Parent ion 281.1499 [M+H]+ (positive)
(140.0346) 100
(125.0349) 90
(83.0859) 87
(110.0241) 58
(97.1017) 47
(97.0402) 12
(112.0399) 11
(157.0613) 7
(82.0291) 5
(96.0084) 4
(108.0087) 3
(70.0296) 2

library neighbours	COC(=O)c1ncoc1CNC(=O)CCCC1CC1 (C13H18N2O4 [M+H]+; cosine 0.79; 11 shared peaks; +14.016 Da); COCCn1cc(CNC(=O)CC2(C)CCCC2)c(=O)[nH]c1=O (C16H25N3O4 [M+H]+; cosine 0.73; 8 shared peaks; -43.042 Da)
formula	C14H20N2O4
fragments	140.0346 C6H6NO3+; 125.0349 C5H5N2O2+; 110.0241 C5H4NO2+; 97.1017 C7H13+; 83.0859 C6H11+
smiles	COC(=O)c1ncoc1CNC(=O)CC1(C)CCCC1
name	methyl 5-{[2-(1-methylcyclopentyl)acetamido]methyl}-1,3-oxazole-4-carboxylate
instrument	Bruker timsTOF Pro 2
collision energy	40 eV
ccs	165.1
